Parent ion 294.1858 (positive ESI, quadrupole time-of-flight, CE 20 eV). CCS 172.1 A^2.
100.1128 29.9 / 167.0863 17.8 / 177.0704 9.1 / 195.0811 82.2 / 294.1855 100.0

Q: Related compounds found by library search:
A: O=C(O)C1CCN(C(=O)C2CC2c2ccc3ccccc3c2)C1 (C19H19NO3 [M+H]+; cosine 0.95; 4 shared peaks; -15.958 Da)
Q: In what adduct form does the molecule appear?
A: [M+H-H2O]+
Q: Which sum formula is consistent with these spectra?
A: C20H25NO2
Q: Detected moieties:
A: amide; alcohol; benzene ring
Q: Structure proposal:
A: CCN(CC(C)(C)O)C(=O)C1CC1c1cccc2ccccc12
